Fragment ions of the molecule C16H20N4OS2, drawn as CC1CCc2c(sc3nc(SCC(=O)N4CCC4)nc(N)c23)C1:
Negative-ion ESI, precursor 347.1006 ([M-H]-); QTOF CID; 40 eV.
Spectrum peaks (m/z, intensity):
LARGE (>30%): 216.0608 [C11H10N3S-] | MEDIUM (5-30%): 174.0138 [C8H4N3S-] / 190.0580 [C10H10N2S-] / 262.0470 [C12H12N3S2-] | SMALL (<5%): 263.0536
